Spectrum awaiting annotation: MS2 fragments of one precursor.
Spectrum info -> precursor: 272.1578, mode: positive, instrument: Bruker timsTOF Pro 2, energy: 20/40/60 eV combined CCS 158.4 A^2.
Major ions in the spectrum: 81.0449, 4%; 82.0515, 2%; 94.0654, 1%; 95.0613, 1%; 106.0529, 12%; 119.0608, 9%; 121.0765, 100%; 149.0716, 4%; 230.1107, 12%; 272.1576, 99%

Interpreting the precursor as [M+H]+ gives M = 272.1578 - 1.0073, i.e. 271.1505 Da.
There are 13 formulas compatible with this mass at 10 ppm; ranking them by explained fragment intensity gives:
C8H17N9O2 0.0 ppm, 100%
C13H19F2N3O +3.3 ppm, 100%
C16H18FN3 +7.6 ppm, 97%
C13H19F2N3O and C8H17N9O2 explain the fragments about equally well. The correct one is C13H19F2N3O (+3.3 ppm, RDBE 5).
Fragment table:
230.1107 C10H14F2N3O+, loss of propene (C3H6)
149.0716 C8H9N2O+, loss of C5H11F2N
121.0765 C7H9N2+, loss of C6H11F2NO
119.0608 C7H7N2+, loss of C6H13F2NO
106.0529 C6H6N2+, loss of C7H14F2NO
81.0449 C4H5N2+, loss of C9H15F2NO
Suggested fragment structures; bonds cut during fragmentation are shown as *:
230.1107 *N(CC(F)F)C(=O)C1CCn2ccnc2C1
149.0716 *C(=O)C1CCn2ccnc2C1
121.0765 *C1CCn2ccnc2C1
119.0608 *C1CCn2ccnc2C1
Conclusion: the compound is CC(C)N(CC(F)F)C(=O)C1CCn2ccnc2C1, formula C13H19F2N3O.
